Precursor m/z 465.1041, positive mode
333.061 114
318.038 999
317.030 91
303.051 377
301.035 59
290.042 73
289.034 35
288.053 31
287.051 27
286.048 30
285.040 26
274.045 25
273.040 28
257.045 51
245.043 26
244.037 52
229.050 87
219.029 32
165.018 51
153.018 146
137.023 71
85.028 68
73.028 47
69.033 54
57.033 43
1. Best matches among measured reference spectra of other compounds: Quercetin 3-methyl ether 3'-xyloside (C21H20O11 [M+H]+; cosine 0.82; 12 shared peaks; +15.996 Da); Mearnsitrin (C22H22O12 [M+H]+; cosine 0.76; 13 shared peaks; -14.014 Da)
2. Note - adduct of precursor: [M+H]+
3. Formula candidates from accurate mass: C21H20O12 (+2.9 ppm), C16H26ClN6O2PS2 (-3.6 ppm), C18H29ClF3O2PS2 (-4.1 ppm), C14H20F4N4O7S (-4.4 ppm); 202 CHNOPSFCl formulas within 5 ppm
4. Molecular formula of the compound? C21H20O12
5. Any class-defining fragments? 153.018 = flavonoid A-ring RDA ion (1,3A+)
6. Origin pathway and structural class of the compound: Shikimates and Phenylpropanoids; Flavonoids
7. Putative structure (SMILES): O=c1c(O)c(-c2ccc(O)c(OC3OC(CO)C(O)C(O)C3O)c2)oc2cc(O)cc(O)c12
8. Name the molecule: quercetin-3'-glucoside
9. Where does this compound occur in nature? Gossypium hirsutum, Gossypium arboreum
10. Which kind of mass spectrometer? Orbitrap ID-X
11. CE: NCE 60%
